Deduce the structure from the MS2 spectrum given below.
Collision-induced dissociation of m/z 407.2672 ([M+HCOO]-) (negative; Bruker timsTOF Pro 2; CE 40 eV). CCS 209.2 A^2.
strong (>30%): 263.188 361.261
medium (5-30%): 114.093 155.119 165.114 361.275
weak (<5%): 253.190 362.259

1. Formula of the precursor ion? C21H35N4O4-
2. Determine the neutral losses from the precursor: CH2O2 (formic acid from the adduct) to 361.261
3. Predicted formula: C20H34N4O2
4. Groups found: amide; pyrrolidine; pyrazole
5. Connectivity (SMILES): Cn1cc(C2CN(C(=O)CC(C)(C)C)CC2NC(=O)CC(C)(C)C)cn1
6. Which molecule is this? rac-N-[(3R,4S)-1-(3,3-dimethylbutanoyl)-4-(1-methyl-1H-pyrazol-4-yl)pyrrolidin-3-yl]-3,3-dimethylbutanamide
